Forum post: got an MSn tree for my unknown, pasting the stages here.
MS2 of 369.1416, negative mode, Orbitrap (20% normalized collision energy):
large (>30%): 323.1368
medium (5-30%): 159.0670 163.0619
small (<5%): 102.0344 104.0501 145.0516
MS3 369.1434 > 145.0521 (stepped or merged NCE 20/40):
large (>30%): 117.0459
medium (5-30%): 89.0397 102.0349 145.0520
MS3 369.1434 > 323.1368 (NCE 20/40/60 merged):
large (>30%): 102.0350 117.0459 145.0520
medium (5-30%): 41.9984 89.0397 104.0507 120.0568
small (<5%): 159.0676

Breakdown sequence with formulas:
C16H17N8O3- -(C9H12N4O3)-> C7H5N4-
C16H17N8O3- -(CH2O2)-> C15H15N8O-
adduct: [M+HCOO]-
formula: C15H16N8O
smiles: O=C(Cn1nnc(-c2ccccc2)n1)NC1CCc2ncnn2C1
